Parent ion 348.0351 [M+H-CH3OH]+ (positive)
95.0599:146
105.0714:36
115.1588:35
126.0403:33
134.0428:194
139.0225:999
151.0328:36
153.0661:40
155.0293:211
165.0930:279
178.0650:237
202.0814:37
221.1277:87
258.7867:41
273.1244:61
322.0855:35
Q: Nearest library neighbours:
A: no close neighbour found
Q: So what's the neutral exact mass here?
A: 379.0535
Q: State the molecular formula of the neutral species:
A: C17H12ClF2N3O3
Q: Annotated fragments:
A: 139.0225 C7H3F2N+
Q: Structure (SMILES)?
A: COC(=O)c1cc(NCc2noc(-c3cccc(Cl)c3)n2)c(F)cc1F
Q: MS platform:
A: Bruker timsTOF Pro 2
Q: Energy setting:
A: 40 eV
Q: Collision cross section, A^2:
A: 183.6
